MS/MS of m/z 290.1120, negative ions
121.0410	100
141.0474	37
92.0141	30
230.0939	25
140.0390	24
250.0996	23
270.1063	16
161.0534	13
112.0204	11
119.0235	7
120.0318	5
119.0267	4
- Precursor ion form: [M-H]-
- What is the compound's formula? C12H16F3N3O2
- rdbe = 5
- Name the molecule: (3S,4S)-N-[(3,5-dimethyl-1,2-oxazol-4-yl)methyl]-4-(trifluoromethyl)pyrrolidine-3-carboxamide
- Structural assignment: N(Cc1c(C)noc1C)C(=O)C1CNCC1C(F)(F)F
- Instrument: Bruker timsTOF Pro 2
- Collision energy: stepped 20/40/60 eV
- CCS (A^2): 160.9
